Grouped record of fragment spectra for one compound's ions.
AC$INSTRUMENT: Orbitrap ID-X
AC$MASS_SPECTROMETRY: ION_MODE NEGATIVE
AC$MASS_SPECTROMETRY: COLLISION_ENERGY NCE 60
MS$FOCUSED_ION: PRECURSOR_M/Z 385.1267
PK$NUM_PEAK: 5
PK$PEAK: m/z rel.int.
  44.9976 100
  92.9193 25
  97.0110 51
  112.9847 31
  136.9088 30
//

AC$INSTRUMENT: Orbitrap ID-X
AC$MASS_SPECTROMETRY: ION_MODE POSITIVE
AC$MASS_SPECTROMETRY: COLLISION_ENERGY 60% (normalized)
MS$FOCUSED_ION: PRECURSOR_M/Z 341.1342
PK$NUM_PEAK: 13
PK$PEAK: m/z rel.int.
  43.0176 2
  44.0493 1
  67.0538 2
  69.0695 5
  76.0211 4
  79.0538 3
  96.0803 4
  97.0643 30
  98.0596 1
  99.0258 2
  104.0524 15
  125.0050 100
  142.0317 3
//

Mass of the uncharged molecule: 340.1285 from 385.1267 as [M+HCOO]-; 340.1269 from 341.1342 as [M+H]+.
FORMULA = C16H24N2O2S2
SMILES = C1CN(C2(CNC(=O)c3cc(C)cs3)CCOCC2)CCS1
